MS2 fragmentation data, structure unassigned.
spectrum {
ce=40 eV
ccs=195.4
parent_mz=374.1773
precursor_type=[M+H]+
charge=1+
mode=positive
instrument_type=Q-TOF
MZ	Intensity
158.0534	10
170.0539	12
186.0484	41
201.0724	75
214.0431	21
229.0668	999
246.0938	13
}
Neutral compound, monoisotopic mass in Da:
373.1689
Report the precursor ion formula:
C21H25FNO4+
Fragmentation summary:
229.0668 C14H10FO2+; 201.0724 C13H10FO+; 186.0484 C12H7FO+
What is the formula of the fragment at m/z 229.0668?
C14H10FO2+
Identify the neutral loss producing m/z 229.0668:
C7H15NO2
What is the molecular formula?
C21H24FNO4
Rings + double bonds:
10
Structural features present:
amide, alcohol, methoxy, benzene ring, aryl fluoride
What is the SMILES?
COc1ccc(-c2ccc(C(=O)NCC(O)C3CCOCC3)c(F)c2)cc1
Identified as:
3-fluoro-N-[2-hydroxy-2-(oxan-4-yl)ethyl]-4'-methoxy-[1,1'-biphenyl]-4-carboxamide
